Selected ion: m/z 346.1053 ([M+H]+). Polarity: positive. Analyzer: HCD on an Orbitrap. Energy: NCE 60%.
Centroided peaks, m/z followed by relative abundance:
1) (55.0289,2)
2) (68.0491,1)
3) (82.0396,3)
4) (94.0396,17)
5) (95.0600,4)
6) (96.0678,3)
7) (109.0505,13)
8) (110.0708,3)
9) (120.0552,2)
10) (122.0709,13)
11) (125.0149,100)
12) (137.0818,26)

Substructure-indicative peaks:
125.0149 = chlorobenzyl
What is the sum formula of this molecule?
C16H16ClN5O2
What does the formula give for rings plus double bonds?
11
Translate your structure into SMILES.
CCn1cc(-c2noc(CNC(=O)Cc3ccccc3Cl)n2)cn1
